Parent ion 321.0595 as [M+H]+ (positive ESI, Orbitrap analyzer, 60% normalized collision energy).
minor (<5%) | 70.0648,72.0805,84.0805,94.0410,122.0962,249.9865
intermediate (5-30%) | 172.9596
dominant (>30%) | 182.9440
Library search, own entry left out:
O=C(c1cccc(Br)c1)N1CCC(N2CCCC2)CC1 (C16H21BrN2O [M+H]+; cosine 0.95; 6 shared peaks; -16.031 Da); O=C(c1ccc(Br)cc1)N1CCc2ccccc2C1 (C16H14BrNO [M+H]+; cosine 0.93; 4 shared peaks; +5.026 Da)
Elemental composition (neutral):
C15H17BrN2O
Annotated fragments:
182.9440 C7H4BrO+, 72.0805 C4H10N+, 70.0648 C4H8N+
Product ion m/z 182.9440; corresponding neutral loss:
C8H14N2
Which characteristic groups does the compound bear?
amide, tertiary amine, benzene ring, pyrrolidine, aryl bromide, alkyne
What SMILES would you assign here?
O=C(NCC#CCN1CCCC1)c1ccc(Br)cc1
